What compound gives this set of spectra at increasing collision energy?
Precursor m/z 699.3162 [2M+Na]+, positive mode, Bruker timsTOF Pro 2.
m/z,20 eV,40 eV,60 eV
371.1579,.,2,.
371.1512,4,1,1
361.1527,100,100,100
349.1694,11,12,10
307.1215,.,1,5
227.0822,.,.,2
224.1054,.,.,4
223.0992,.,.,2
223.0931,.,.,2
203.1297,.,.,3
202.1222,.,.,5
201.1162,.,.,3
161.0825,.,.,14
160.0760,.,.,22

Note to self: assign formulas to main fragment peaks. 361.1527 C20H22N2NaO3+; 160.0760 C10H10NO+
Proposed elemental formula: C20H22N2O3
Structure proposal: COc1ccccc1C(C)NC(=O)C1Cc2ccccc2N1C(C)=O
What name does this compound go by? (2S)-1-acetyl-N-[1-(2-methoxyphenyl)ethyl]-2,3-dihydro-1H-indole-2-carboxamide
